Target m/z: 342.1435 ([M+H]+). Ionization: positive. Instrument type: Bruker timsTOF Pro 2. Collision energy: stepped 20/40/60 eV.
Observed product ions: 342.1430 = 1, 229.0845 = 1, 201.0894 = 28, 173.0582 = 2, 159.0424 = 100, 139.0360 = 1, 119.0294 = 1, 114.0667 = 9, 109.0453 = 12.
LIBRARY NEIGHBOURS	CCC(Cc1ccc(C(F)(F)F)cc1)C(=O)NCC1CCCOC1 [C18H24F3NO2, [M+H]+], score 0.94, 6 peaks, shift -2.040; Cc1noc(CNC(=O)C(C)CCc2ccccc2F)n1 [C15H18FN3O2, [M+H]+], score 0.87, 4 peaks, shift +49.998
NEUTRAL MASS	341.1351
FORMULA	C16H18F3N3O2
FRAGMENTS	201.0894 C11H12F3+; 159.0424 C8H6F3+; 114.0667 C4H8N3O+; 109.0453 C7H6F+
SMILES	CCC(Cc1ccc(C(F)(F)F)cc1)C(=O)NC(C)c1ncon1
NAME	N-[1-(1,2,4-oxadiazol-3-yl)ethyl]-2-{[4-(trifluoromethyl)phenyl]methyl}butanamide
